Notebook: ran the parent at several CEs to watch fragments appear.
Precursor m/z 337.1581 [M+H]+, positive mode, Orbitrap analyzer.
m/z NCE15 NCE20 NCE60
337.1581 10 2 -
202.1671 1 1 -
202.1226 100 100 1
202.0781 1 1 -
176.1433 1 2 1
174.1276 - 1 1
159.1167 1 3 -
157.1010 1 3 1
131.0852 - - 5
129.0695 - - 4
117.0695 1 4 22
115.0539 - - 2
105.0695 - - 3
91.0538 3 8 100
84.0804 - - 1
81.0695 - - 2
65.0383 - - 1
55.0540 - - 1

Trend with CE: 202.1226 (C13H16NO+) dominant early, 91.0538 (C7H7+) dominant late.
FORMULA	C17H24N2O3S
SMILES	O=C(NC1CCS(=O)(=O)C1)N1CCC(Cc2ccccc2)CC1
NAME	4-benzyl-N-(1,1-dioxo-1lambda6-thiolan-3-yl)piperidine-1-carboxamide
